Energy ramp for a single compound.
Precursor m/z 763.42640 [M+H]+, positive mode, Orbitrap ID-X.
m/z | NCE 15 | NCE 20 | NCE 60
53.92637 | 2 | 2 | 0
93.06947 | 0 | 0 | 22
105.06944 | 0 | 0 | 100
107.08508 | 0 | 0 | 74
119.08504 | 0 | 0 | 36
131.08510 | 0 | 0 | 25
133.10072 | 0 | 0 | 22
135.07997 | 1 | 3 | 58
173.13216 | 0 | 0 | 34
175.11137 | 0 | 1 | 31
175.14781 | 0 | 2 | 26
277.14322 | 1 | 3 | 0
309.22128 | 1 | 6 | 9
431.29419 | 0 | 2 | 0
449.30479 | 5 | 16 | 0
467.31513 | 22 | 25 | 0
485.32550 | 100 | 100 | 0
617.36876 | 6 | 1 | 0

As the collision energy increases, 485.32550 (C30H45O5+) gives way to 105.06944 (C8H9+) as the dominant ion.
Question: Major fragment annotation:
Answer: 485.32550 C30H45O5+, 467.31513 C30H43O4+, 449.30479 C30H41O3+, 175.14781 C13H19+, 175.11137 C12H15O+, 173.13216 C13H17+, 135.07997 C9H11O+, 133.10072 C10H13+
Question: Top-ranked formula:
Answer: C41H62O13
Question: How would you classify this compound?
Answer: Lipids and lipid-like molecules > Steroids and steroid derivatives
Question: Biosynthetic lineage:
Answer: Terpenoids / Triterpenoids
Question: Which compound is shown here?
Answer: Picfeltarraenin IA
Question: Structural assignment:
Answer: CC(C)C1=CC(=O)C(C)(C2C(O)CC3(C)C4CC=C5C(CCC(OC6OCC(O)C(O)C6OC6OC(C)C(O)C(O)C6O)C5(C)C)C4(C)C(=O)CC23C)O1
